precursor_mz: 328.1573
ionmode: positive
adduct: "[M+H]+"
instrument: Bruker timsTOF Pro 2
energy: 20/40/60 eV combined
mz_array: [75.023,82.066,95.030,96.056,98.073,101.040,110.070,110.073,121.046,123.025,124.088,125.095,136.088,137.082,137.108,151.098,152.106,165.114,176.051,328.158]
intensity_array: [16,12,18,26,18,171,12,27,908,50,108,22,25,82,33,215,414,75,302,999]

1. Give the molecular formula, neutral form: C17H18FN5O
2. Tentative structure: CCc1nnc2n1CCN(Cc1ncc(-c3ccc(F)cc3)o1)C2
3. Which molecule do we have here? 2-({3-ethyl-5H,6H,7H,8H-[1,2,4]triazolo[4,3-a]pyrazin-7-yl}methyl)-5-(4-fluorophenyl)-1,3-oxazole
